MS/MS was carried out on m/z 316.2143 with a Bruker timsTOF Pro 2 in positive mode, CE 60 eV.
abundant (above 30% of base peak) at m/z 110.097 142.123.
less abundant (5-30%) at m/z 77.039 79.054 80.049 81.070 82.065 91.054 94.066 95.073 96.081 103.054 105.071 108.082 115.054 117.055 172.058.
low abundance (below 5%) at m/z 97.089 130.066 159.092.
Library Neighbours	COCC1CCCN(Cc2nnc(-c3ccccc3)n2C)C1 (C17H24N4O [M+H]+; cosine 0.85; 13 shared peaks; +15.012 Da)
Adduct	[M+H]+
Formula	C17H25N5O
Fragments	142.123 C8H16NO+, 110.097 C7H12N+, 94.066 C6H8N+
Smiles	COCC1CCCN(Cc2nnnn2-c2c(C)cccc2C)C1
